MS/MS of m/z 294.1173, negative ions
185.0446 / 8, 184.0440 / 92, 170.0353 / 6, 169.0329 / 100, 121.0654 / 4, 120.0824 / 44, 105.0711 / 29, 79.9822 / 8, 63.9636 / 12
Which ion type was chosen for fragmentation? [M-H]-. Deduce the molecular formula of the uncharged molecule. C15H21NO3S. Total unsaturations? 6. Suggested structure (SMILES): CCc1cccc(S(=O)(=O)NC2CC23CCOCC3)c1. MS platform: Bruker timsTOF Pro 2. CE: 40 eV. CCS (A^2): 172.0.
